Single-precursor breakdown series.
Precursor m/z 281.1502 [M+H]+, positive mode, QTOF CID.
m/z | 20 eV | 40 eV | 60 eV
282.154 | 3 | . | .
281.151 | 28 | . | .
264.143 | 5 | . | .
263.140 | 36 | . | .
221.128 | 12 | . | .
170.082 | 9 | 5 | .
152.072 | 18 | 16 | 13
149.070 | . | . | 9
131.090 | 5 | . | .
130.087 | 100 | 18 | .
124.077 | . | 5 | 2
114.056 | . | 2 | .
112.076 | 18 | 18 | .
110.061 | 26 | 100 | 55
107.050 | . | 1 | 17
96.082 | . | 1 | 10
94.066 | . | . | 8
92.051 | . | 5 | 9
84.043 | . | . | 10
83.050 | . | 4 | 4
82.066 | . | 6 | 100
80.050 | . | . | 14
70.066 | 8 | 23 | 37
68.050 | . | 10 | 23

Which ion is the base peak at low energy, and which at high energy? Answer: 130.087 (C6H12NO2+) and 82.066 (C5H8N+), respectively.
fragments	263.140 C14H19N2O3+, 221.128 C12H17N2O2+, 152.072 C8H10NO2+, 130.087 C6H12NO2+, 112.076 C6H10NO+, 110.061 C6H8NO+, 107.050 C7H7O+, 84.043 C4H6NO+
formula	C14H20N2O4
smiles	O=C(CCc1c(C)noc1C)N(CCC(=O)O)C1CC1
